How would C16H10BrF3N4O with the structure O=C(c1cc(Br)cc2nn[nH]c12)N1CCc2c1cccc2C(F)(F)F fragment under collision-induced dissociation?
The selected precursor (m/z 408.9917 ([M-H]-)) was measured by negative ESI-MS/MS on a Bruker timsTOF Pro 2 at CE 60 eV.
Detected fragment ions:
195.9511(17)
194.9434(14)
184.0381(13)
167.9451(28)
126.0346(8)
88.0194(3)
87.0119(4)
78.9181(100)
CCS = 191.2
